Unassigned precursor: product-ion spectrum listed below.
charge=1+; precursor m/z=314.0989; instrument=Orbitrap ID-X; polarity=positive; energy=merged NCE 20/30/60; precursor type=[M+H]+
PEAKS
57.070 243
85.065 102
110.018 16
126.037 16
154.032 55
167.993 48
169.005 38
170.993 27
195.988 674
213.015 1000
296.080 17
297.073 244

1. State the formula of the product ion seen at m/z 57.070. C4H9+
2. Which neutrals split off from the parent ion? H3N (ammonia) to 297.073
3. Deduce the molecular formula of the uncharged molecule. C13H19N3O2S2
4. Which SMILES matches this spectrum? Cc1sc(NC(=S)NC(=O)CC(C)C)c(C(N)=O)c1C
